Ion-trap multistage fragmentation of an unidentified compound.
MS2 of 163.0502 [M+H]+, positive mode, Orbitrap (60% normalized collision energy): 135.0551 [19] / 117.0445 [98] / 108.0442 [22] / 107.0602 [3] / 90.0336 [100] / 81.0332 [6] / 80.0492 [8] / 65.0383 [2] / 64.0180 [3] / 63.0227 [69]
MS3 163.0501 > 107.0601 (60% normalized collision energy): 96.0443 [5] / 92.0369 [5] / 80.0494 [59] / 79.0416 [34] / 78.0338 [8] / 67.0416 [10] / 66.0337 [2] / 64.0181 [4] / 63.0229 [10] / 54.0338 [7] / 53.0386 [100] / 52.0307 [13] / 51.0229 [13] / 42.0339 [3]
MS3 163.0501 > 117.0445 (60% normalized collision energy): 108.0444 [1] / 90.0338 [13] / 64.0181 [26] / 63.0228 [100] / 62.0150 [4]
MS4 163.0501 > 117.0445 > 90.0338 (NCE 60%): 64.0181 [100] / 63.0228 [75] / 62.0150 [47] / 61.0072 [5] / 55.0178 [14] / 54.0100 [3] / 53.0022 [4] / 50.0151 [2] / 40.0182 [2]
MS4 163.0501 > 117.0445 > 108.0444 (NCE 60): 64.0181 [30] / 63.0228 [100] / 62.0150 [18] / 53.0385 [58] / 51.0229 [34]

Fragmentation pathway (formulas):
C8H7N2O2+ -(C2O2)-> C6H7N2+
C8H7N2O2+ -(CH2O2)-> C7H5N2+ -(CHN)-> C6H4N+
Formula	C8H6N2O2
Name	Pyrrolo[1,2-c]pyrimidine-3-carboxylic acid
Smiles	O=C(O)c1cc2cccn2cn1
